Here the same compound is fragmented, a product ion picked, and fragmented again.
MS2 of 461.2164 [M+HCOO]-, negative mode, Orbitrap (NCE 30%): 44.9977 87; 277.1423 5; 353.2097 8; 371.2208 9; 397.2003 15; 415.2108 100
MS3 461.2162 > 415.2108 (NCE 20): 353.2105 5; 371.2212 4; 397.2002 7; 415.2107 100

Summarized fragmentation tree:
C25H33O8- -(CH2O2)-> C24H31O6-
1. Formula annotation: C24H32O6
2. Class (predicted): Steroid lactones
3. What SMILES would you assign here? CC12CCC(O)CC1CCC1C2C(O)C(=O)C2(C)C(c3ccc(=O)oc3)CCC12O
4. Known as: Arenobufagin
